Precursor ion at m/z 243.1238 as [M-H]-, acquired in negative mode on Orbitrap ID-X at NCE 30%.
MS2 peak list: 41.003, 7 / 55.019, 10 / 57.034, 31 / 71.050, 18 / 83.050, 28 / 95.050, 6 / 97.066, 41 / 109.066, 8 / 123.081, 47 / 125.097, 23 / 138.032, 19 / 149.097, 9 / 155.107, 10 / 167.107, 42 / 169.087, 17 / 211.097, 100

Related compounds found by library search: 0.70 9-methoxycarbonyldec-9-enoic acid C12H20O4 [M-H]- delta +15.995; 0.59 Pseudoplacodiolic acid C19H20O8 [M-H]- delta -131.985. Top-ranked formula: C12H20O5. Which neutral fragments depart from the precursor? CH4O (methanol) to 211.097. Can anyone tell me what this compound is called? 8-hydroxy-3-methoxycarbonyl-2-methylidenenonanoic acid. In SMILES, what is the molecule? C=C(C(=O)O)C(CCCCC(C)O)C(=O)OC.
